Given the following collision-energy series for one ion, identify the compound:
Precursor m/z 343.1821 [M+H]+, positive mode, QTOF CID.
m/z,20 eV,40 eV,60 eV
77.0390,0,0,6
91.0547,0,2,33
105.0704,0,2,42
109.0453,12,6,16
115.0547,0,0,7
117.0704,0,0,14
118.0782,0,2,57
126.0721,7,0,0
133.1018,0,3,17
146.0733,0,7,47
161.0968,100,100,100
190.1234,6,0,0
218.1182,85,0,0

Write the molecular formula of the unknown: C20H23FN2O2
Translate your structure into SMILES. CC(C)(C)c1ccc(C(=O)NCC(=O)NCc2ccc(F)cc2)cc1
